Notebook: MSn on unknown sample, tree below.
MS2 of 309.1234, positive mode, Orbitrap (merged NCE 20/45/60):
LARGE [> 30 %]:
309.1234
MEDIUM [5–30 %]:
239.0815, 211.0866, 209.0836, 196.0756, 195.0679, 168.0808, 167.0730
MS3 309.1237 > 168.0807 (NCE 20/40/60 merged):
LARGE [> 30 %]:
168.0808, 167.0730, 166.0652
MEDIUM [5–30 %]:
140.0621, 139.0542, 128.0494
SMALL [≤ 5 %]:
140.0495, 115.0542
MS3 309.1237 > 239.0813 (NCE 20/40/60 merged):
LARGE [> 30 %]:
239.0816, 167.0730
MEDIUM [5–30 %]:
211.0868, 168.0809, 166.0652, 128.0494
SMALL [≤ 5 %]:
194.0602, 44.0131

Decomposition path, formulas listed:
C18H17N2O3+ -(C6H7NO3)-> C12H10N+
C18H17N2O3+ -(C4H6O)-> C14H11N2O2+
1. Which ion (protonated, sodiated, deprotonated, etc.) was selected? [M+H]+
2. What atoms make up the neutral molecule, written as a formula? C18H16N2O3
3. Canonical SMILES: c1ccc(-c2cc(C(=O)NC3CCOC3)c3ccccc3n2)o1
